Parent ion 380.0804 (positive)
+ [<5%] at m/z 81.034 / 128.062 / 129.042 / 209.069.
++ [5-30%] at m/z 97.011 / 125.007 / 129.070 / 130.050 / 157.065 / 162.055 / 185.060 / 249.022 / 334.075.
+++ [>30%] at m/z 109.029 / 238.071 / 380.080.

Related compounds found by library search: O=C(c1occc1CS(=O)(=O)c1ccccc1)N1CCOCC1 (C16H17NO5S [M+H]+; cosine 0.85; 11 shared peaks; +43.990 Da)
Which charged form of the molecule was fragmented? [M+H]+
Formula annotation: C17H17NO7S
Key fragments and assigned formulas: 334.075 C16H16NO5S+, 238.071 C11H12NO5+, 109.029 C6H5O2+
Neutral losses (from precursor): CH2O2 (formic acid (or H2O + CO)) to 334.075
What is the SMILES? O=C(O)C1CN(C(=O)c2occc2CS(=O)(=O)c2ccccc2)CCO1
Instrument: Bruker timsTOF Pro 2
Collision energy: stepped 20/40/60 eV
CCS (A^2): 181.1
